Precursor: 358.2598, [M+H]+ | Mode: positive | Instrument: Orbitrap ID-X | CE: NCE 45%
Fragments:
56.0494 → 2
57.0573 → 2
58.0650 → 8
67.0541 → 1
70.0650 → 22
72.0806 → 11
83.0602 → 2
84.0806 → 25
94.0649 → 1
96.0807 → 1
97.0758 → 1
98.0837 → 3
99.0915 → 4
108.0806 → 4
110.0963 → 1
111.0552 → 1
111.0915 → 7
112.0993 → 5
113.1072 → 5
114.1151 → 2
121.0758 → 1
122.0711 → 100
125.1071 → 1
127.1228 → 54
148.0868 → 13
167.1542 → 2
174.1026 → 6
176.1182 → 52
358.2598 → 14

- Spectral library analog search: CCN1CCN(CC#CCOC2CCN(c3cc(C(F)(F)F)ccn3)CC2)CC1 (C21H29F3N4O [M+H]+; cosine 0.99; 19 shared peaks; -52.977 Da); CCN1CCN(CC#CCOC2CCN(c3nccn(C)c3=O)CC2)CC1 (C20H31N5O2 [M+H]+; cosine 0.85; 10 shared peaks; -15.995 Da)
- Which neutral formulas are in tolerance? C20H31N5O (-0.9 ppm), C15H31F4N5 (+2.7 ppm), C19H35NO5 (+2.8 ppm); 6 CHNOPSFCl formulas within 5 ppm
- Formula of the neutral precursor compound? C20H31N5O
- Canonical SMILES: CCN1CCN(CC#CCOC2CCN(c3cncc(C)n3)CC2)CC1
